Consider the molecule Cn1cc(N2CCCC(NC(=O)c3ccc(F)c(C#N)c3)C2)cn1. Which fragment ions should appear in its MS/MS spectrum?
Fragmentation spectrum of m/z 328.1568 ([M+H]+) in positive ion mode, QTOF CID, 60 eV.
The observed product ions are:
Intense [above 30% of base peak]:
108.0561 [C5H6N3+] / 120.0249 [C7H3FN+] / 148.0200 [C8H3FNO+]
Moderate [5-30%]:
80.0498 [C5H6N+] / 95.0610 / 100.0181 [C7H2N+] / 110.0720 / 122.0720 / 134.0406 [C8H5FN+] / 134.0721 / 136.0875 [C7H10N3+] / 148.0318 / 164.1183 [C9H14N3+]
Faint [below 5%]:
81.0460 / 107.0485 / 109.0758 [C6H9N2+]
